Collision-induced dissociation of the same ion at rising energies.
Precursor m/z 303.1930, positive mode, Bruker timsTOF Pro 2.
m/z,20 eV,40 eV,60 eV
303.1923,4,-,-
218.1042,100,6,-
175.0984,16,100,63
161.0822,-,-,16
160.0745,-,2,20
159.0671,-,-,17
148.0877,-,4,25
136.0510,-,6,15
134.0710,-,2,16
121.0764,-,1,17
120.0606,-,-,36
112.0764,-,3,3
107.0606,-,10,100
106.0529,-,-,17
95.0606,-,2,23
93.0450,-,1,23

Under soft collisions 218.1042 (C10H12N5O+) leads; under hard collisions 107.0606 (C6H7N2+) leads.
Question: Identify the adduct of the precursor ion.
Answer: [M+H]+
Question: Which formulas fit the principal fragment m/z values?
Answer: 218.1042 C10H12N5O+; 175.0984 C9H11N4+; 161.0822 C8H9N4+; 159.0671 C8H7N4+; 136.0510 C6H6N3O+; 121.0764 C7H9N2+; 107.0606 C6H7N2+; 95.0606 C5H7N2+
Question: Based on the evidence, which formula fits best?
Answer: C15H22N6O
Question: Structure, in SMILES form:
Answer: Cn1ccnc1C(NC(=O)N1CCCCC1)c1nccn1C
